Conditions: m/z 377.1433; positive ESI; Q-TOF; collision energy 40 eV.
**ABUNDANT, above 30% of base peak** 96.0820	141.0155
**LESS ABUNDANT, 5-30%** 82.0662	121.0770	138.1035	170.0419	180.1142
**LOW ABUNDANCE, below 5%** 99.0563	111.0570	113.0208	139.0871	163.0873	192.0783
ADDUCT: [M+H]+
FORMULA: C18H18F2N4O3
SMILES: Cc1nnc(C23CCC2CCN3C(=O)CNC(=O)c2ccc(F)cc2F)o1
